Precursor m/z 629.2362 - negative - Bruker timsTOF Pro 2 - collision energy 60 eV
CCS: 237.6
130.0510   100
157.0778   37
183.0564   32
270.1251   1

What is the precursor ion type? [2M-H]-
Neutral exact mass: 315.1219
Q: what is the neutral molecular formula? C16H17N3O4
Fragment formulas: 183.0564 C11H7N2O-, 157.0778 C10H9N2-, 130.0510 C5H8NO3-
How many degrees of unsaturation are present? 10
Which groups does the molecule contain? carboxylic acid, amide, benzene ring, morpholine, pyrazole
Putative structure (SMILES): O=C(O)C1COCCN1C(=O)Cc1ccc(-n2cccn2)cc1
Compound: 4-{2-[4-(1H-pyrazol-1-yl)phenyl]acetyl}morpholine-3-carboxylic acid
